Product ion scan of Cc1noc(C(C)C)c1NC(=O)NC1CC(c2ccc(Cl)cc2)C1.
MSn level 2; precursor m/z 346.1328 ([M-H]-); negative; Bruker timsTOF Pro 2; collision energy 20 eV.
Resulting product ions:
98.061 (36, C5H8NO-), 139.087 (172), 167.090 (110), 208.062 (51), 262.050 (816), 264.054 (88), 303.081 (392, C15H14ClN3O2-), 303.118 (45), 305.106 (999), 346.137 (46, C18H21ClN3O2-)
Collision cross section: 193.5
